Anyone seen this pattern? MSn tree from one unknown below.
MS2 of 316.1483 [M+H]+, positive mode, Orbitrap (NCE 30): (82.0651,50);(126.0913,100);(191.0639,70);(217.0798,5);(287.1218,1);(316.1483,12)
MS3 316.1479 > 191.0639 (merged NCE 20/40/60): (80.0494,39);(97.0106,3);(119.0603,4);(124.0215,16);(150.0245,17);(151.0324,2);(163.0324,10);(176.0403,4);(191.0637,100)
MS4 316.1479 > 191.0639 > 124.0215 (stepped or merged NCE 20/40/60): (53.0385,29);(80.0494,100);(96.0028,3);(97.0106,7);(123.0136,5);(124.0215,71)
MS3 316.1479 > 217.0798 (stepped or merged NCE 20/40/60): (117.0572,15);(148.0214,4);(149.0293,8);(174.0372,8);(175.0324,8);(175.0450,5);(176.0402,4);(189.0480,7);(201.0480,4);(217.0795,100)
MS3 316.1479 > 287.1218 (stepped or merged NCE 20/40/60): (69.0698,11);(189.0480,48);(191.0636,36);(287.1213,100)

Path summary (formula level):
C17H22N3OS+ -(C7H11NO)-> C10H11N2S+
C17H22N3OS+ -(C5H9NO)-> C12H13N2S+
C17H22N3OS+ -(CH3N)-> C16H19N2OS+
- Write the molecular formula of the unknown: C17H21N3OS
- Structure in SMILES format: O=C(CCC1CCNC1)Nc1ccc2nc(C3CC3)sc2c1
